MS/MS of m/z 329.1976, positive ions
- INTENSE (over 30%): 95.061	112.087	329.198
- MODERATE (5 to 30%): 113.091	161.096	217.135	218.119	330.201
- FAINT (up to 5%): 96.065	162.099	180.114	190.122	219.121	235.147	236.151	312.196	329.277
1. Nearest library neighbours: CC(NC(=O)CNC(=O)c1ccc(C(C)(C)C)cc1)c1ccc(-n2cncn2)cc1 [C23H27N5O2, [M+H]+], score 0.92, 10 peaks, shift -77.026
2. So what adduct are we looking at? [M+H]+
3. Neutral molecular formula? C18H24N4O2
4. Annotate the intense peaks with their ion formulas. 218.119 C13H16NO2+; 112.087 C5H10N3+; 95.061 C5H7N2+
5. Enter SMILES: CC(NC(=O)CNC(=O)c1ccc(C(C)(C)C)cc1)c1ncc[nH]1
6. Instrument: Bruker timsTOF Pro 2
7. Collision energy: 20 eV
8. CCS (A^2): 189.0
